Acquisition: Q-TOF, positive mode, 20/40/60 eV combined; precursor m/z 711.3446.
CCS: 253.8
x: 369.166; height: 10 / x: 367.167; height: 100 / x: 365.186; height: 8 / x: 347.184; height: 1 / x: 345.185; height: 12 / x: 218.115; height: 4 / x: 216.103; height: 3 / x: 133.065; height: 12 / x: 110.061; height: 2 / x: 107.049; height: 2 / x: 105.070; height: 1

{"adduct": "[2M+Na]+", "formula": "C16H28N2O4S", "name": "2-(oxolan-2-yl)-1-[4-(piperidine-1-sulfonyl)piperidin-1-yl]ethan-1-one", "smiles": "O=S(=O)(C1CCN(C(=O)CC2CCCO2)CC1)N1CCCCC1"}
